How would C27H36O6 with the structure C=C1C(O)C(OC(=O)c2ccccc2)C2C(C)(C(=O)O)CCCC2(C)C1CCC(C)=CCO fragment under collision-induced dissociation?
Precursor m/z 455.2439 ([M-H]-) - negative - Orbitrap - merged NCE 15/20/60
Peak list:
m/z	Int.
253.195	100
271.205	62
60.993	48
121.029	43
333.205	24
173.133	20
237.164	7
157.102	7
